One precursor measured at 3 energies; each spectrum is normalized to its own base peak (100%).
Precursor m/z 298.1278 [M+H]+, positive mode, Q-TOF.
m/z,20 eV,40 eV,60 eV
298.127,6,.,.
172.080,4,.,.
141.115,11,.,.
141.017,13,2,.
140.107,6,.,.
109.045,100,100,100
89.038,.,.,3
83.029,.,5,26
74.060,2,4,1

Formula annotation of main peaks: 141.115 C8H15NO+, 141.017 C7H6FS+, 109.045 C7H6F+. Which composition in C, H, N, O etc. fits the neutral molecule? C15H20FNO2S. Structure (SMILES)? c1cc(CS(=O)C(C)C(=O)NC2CCCC2)ccc1F.
